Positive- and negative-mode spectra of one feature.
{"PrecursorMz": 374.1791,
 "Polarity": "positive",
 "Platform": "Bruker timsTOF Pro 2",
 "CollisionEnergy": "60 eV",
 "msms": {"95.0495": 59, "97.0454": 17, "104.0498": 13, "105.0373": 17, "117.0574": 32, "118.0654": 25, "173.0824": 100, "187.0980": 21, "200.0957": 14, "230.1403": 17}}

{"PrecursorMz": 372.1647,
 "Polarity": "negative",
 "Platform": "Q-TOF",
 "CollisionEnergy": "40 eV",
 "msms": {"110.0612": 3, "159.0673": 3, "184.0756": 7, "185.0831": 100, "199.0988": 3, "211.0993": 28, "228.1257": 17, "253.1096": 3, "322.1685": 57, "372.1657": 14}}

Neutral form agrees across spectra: 373.1718 from 374.1791 as [M+H]+; 373.1720 from 372.1647 as [M-H]-.
formula	C19H21F2N5O
fragments	from the [M+H]+ precursor, 230.1403 C12H16N5+, 187.0980 C10H11N4+, 173.0824 C9H9N4+, 118.0654 C8H8N+, 95.0495 C6H7O+
smiles	O=C(N1CCN(c2cc(-c3cccnc3)n[nH]2)CC1)C12CCCC1C2(F)F
name	1-{6,6-difluorobicyclo[3.1.0]hexane-1-carbonyl}-4-[3-(pyridin-3-yl)-1H-pyrazol-5-yl]piperazine
